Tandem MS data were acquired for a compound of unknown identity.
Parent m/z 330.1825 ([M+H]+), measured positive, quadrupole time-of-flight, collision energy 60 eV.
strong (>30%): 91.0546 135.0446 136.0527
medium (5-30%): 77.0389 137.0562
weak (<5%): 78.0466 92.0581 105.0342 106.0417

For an [M+H]+ ion, the uncharged species has mass 330.1825 - 1.0073 = 329.1752 Da.
We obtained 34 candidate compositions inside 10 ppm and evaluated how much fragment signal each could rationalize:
C15H24FN3O4 +0.4 ppm, 100%
C11H23N9OS +1.8 ppm, 100%
C18H23N3O3 +3.9 ppm, 98%
C13H24ClN7O +6.5 ppm, 100%
Equal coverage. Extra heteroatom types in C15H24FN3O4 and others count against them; C18H23N3O3 stands (+3.9 ppm, RDBE 9).
Peak-by-peak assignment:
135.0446 C8H7O2+, loss of C10H17N3O
91.0546 C7H7+, loss of C11H17N3O3; benzyl/tropylium
77.0389 C6H5+, loss of C12H19N3O3; phenyl
Annotation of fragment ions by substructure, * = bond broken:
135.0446 *c1cccc(OC)c1OC
Compound: COc1cccc(Cn2nccc2NC(=O)C2CCCC2)c1OC; Formula: C18H23N3O3
